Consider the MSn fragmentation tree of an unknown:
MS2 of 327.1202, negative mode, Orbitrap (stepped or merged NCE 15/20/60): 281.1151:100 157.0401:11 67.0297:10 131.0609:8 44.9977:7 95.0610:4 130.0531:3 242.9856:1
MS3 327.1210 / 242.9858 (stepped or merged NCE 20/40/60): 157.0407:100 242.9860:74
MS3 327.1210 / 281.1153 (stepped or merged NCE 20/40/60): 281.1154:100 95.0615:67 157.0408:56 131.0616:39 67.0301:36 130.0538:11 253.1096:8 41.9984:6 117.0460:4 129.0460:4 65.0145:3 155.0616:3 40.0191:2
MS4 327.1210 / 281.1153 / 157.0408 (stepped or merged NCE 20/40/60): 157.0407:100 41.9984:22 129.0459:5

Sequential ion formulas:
C15H15N6O3-, minus CH2O2 gives C14H13N6O-
Adduct: [M+HCOO]-
Formula: C14H14N6O
Smiles: CCn1cc(C(=O)Nc2ccc(-n3ccnn3)cc2)cn1
